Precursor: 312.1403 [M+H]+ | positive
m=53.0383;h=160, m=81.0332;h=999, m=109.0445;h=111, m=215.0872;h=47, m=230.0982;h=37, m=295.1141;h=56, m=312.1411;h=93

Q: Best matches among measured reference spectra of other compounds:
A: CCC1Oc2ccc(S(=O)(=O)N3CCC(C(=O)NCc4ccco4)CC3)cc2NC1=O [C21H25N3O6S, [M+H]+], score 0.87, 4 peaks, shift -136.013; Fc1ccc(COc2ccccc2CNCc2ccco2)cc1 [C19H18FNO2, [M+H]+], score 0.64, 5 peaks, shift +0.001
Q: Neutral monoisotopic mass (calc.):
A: 311.1322
Q: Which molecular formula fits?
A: C19H18FNO2
Q: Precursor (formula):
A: C19H19FNO2+
Q: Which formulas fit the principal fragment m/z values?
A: 295.1141 C19H16FO2+, 230.0982 C14H13FNO+, 215.0872 C14H12FO+, 81.0332 C5H5O+, 53.0383 C4H5+
Q: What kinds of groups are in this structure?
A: secondary amine; benzene ring; furan; aryl fluoride
Q: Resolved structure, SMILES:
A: Fc1ccccc1COc1cccc(CNCc2ccco2)c1
Q: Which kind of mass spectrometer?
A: Orbitrap ID-X
Q: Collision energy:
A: stepped or merged NCE 15/20/60
